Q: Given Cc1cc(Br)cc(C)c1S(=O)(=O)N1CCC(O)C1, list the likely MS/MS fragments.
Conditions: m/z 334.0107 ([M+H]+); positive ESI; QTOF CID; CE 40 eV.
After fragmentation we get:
+++, >30%: m/z 182.981 104.063
++, 5-30%: m/z 103.055 78.046 86.062
+, <5%: m/z 103.058 77.039 70.066 87.065
